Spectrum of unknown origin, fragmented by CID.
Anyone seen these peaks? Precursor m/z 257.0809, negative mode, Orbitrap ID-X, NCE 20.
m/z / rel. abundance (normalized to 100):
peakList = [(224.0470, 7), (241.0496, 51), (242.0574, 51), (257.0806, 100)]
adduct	[M-H]-
neutral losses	CH3 (a methyl radical) to 242.0574
formula	C15H14O4
smiles	Oc1cc(O)cc(C=Cc2ccc(O)c(OC)c2)c1
name	Isorhapontigenin
